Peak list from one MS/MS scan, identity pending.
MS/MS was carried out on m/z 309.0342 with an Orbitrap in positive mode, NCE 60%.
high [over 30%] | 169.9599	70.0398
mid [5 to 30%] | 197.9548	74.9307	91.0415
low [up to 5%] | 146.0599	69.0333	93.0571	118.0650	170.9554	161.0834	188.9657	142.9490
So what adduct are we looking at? [M+H]+. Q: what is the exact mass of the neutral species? 308.0273. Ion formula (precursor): C12H14BrN4O+. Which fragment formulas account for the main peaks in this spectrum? 197.9548 C7H5BrNO+; 169.9599 C6H5BrN+; 93.0571 C6H7N+; 91.0415 C6H5N+; 70.0398 C2H4N3+; 69.0333 C4H5O+. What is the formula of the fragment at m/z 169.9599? C6H5BrN+. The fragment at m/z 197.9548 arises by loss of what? C5H9N3. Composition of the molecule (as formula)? C12H13BrN4O. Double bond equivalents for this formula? 8. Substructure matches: amide, benzene ring, aryl bromide. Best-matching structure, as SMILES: CC(CC(=O)Nc1ccc(Br)cc1)n1cncn1.
